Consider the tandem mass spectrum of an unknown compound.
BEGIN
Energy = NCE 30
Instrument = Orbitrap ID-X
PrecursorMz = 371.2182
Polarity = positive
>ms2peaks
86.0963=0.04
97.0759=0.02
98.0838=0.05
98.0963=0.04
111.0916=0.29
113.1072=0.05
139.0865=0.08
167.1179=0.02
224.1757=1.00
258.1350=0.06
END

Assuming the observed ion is [M+H]+, M is 371.2182 - 1.0073 = 370.2109 Da.
Entry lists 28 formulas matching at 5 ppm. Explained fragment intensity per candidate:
C14H26F4N6O +1.4 ppm, 96%
C19H26N6O2 -2.2 ppm, 100%
C10H28FN10O2P -2.5 ppm, 100%
C17H25F3N6 +4.4 ppm, 94%
Equal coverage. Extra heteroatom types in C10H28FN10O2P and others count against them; C19H26N6O2 stands (-2.2 ppm, RDBE 10).
Fragments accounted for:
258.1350 C13H16N5O+, loss of C6H11NO
224.1757 C12H22N3O+, loss of C7H5N3O
139.0865 C7H11N2O+, loss of C12H16N4O
113.1072 C6H13N2+, loss of C13H14N4O2
111.0916 C6H11N2+, loss of C13H16N4O2
98.0963 C6H12N+, loss of C13H15N5O2
98.0838 C5H10N2+, loss of C14H17N4O2
86.0963 C5H12N+, loss of C14H15N5O2
Substructure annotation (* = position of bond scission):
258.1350 *CN1CCN(Cc2nc(-c3ccccn3)no2)CC1
224.1757 *CN1CCN(CC(=O)N2CCCCC2)CC1
113.1072 *CN1CCN(C*)CC1
111.0916 *CN1CCN(C*)CC1
The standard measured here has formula C19H26N6O2 and structure C1CCCCN1C(=O)CN1CCN(Cc2nc(-c3ccccn3)no2)CC1.
